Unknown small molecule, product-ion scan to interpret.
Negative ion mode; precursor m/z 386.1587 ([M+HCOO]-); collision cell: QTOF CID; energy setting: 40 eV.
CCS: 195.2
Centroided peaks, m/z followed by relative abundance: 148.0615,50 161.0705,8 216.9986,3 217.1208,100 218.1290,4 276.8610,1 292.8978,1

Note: [M+HCOO]- assumed; M = 386.1587 - 44.9982 = 341.1605 Da.
Elemental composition C16H19N7O2 (+1.4 ppm, RDBE 11), picked from 44 formulas within 10 ppm.
Assigned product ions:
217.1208 C10H13N6-, loss of C7H7NO4
161.0705 C9H9N2O-, loss of C8H11N5O3
Substructure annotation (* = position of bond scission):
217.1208 *N1CCN(c2ncnc3c2cnn3C)CC1
Pretty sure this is Cn1ncc2c(N3CCN(C(=O)NCc4ccco4)CC3)ncnc21 - formula checks out as C16H19N7O2.
